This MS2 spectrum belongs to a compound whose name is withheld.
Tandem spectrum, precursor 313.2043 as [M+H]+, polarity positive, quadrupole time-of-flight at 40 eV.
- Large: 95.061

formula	C15H25FN4O2
smiles	CC(C)C(O)C(=O)NCC1CC(F)CN1Cc1cnn(C)c1
